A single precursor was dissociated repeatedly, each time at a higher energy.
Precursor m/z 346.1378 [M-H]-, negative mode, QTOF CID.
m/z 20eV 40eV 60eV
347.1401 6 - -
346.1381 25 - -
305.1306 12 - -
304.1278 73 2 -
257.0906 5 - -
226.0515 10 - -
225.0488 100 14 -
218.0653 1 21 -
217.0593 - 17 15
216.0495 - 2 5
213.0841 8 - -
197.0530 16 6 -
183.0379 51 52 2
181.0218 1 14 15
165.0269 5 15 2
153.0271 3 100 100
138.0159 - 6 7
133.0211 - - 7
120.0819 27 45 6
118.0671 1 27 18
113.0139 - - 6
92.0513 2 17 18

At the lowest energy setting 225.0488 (C10H7F2N2O2-) is the base peak; at the highest, 153.0271 (C7H3F2N2-) is.
- Neutral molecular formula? C18H19F2N3O2
- Write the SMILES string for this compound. CCN(C(=O)CNc1cc(F)c(F)cc1NC(C)=O)c1ccccc1
